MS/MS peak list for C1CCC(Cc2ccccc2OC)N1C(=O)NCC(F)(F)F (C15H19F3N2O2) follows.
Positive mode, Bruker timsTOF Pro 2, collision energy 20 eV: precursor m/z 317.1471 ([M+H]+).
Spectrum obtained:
218.1182 Th / 1.00 (C13H16NO2+), 317.1477 Th / 0.26 (C15H20F3N2O2+), 121.0652 Th / 0.25 (C8H9O+), 192.1388 Th / 0.18 (C12H18NO+),
100.0371 Th / 0.17 (C2H5F3N+), 175.1122 Th / 0.13 (C12H15O+), 209.0903 Th / 0.10 (C8H12F3N2O+), 155.0431 Th / 0.04 (C4H6F3N2O+),
84.0814 Th / 0.02 (C5H10N+), 190.1230 Th / 0.02 (C12H16NO+)
CCS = 166.7
